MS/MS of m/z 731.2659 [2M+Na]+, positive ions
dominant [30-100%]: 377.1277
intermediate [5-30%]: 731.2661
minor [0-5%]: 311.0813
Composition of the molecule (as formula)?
C20H19FN2O3
From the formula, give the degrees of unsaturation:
12
MS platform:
Bruker timsTOF Pro 2
Collision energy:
20 eV
Collision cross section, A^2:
256.6
